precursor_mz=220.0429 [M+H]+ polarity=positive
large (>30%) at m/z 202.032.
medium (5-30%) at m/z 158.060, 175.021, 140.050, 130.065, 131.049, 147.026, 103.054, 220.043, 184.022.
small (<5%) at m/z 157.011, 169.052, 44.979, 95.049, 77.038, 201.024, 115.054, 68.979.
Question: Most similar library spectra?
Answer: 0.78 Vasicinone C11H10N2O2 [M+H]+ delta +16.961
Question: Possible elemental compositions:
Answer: C9H3F2N5 (-0.1 ppm), C5H8F3NO5 (+0.8 ppm), C11H9NO2S (+1.0 ppm), C6H12F3NS2 (-3.2 ppm), C8H10FNO3S (-4.2 ppm); 6 CHNOPSFCl formulas within 5 ppm
Question: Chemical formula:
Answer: C11H9NO2S
Question: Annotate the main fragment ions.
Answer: 202.032 C11H8NOS+; 184.022 C11H6NS+; 157.011 C10H5S+
Question: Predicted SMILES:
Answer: O=C(O)c1ncsc1Cc1ccccc1
Question: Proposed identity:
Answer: 5-benzyl-1,3-thiazole-4-carboxylic acid
Question: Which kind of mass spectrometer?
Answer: Orbitrap ID-X, MSn scans merged into one pseudo-MS2
Question: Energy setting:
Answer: stepped or merged NCE 15/20/40/60
